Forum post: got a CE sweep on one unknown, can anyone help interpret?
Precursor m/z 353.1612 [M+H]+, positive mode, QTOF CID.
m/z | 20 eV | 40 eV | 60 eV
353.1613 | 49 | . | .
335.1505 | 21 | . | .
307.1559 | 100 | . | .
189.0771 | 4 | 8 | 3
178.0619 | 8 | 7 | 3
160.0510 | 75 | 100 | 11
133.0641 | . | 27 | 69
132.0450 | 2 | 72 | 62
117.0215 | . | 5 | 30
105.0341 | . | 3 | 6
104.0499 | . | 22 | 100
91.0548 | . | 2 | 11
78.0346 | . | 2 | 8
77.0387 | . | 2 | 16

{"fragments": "335.1505 C19H19N4O2+, 307.1559 C18H19N4O+, 160.0510 C8H6N3O+, 133.0641 C9H9O+, 132.0450 C8H6NO+, 91.0548 C7H7+, 77.0387 C6H5+", "formula": "C19H20N4O3", "smiles": "CCC(CNC(=O)c1ccc2c(c1)nnn2C)(C(=O)O)c1ccccc1"}
